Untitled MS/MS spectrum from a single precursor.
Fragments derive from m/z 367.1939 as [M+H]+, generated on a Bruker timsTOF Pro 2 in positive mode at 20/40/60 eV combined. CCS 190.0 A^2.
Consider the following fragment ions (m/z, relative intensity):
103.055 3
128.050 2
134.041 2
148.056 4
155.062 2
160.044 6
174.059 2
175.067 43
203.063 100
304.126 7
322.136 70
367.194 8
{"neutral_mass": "366.1856", "precursor_ion": "C21H24FN4O+", "fragments": "322.136 C19H17FN3O+, 304.126 C19H15FN3+, 203.063 C11H8FN2O+, 175.067 C10H8FN2+, 160.044 C9H5FN2+", "neutral_losses": "C2H7N (dimethylamine or ethylamine) to 322.136", "formula": "C21H23FN4O", "rdbe": "12", "groups": "amide; tertiary amine; benzene ring; aryl fluoride", "name": "N-[2-(dimethylamino)-2-phenylethyl]-7-fluoro-2,3-dimethylquinoxaline-5-carboxamide", "smiles": "Cc1nc2cc(F)cc(C(=O)NCC(c3ccccc3)N(C)C)c2nc1C"}
